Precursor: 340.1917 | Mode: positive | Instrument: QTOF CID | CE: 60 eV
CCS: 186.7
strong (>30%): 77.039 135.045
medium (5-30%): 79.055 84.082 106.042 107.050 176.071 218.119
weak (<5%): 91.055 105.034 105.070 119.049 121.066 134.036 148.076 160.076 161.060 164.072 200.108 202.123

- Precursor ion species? [M+H]+
- Elemental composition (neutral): C21H25NO3
- Functional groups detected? amide; phenol; benzene ring; piperidine
- Structure, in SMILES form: C1(Oc2c(C)cccc2C)CCN(C(=O)c2cccc(C)c2O)CC1
